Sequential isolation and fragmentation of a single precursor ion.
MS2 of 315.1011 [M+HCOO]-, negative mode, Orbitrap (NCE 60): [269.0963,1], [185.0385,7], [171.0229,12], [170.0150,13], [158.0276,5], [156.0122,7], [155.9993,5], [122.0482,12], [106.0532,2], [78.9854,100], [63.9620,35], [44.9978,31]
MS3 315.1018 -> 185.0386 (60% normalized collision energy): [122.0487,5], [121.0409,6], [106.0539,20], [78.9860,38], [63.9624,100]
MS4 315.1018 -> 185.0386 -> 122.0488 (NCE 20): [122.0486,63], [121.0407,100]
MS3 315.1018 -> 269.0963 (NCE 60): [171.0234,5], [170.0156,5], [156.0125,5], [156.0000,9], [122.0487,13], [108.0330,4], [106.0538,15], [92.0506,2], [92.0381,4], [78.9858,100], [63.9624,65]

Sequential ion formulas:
C13H19N2O5S- -(C6H10O3)-> C7H9N2O2S-
C13H19N2O5S- -(CH2O2)-> C12H17N2O3S-
Q: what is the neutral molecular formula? C12H18N2O3S
Proposed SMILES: CS(=O)(=O)c1ccc(NCC2(O)CCCC2)nc1
